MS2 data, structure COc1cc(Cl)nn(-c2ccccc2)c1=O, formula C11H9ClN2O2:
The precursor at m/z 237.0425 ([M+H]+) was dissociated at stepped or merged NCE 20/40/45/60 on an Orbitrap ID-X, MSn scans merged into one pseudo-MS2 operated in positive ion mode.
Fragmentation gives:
mz,intensity
65.0384,76
68.0129,137
91.0416,142
95.0490,162
103.0416,193
119.0365,197
130.0525,93
158.0474,298
169.0397,86
201.0660,90
237.0425,999
